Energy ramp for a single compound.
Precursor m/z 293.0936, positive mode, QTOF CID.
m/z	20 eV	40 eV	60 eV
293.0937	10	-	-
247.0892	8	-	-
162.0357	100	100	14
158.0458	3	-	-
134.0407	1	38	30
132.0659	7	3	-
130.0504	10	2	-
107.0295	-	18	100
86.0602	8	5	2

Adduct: [M+H]+
Fragments: 162.0357 C9H5FNO+, 134.0407 C8H5FN+, 130.0504 C5H8NO3+
Formula: C14H13FN2O4
Smiles: O=C(O)C1CN(C(=O)c2cc3c(F)cccc3[nH]2)CCO1
